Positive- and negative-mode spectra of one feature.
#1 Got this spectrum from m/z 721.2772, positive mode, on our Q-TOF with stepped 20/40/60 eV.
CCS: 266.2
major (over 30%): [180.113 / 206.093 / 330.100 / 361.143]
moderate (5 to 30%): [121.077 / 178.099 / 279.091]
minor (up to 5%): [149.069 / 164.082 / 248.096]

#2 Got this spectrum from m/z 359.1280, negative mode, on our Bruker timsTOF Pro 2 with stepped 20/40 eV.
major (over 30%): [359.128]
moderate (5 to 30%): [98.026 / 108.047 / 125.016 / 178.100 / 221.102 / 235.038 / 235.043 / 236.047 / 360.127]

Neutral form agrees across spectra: 360.1350 from 721.2772 as [2M+H]+, 360.1353 from 359.1280 as [M-H]-.
{"formula": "C18H21ClN4O2", "fragments": "from the [2M+H]+ precursor, 361.143 C18H22ClN4O2+, 330.100 C17H17ClN3O2+, 206.093 C10H12N3O2+, 180.113 C9H14N3O+, 121.077 C7H9N2+", "smiles": "c1nn(C)cc1C1C(C(=O)NCCc2cccc(Cl)c2)CC(=O)N1C", "name": "N-[2-(3-chlorophenyl)ethyl]-1-methyl-2-(1-methyl-1H-pyrazol-4-yl)-5-oxopyrrolidine-3-carboxamide"}
